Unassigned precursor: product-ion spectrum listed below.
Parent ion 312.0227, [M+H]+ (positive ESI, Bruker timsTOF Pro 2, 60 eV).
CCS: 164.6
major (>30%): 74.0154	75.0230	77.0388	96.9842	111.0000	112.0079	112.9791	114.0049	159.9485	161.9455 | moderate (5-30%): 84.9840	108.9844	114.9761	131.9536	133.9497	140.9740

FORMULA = C11H15Cl2NO3S
SMILES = COc1cc(Cl)c(S(=O)(=O)NCC(C)C)cc1Cl
NAME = 2,5-dichloro-4-methoxy-N-(2-methylpropyl)benzene-1-sulfonamide
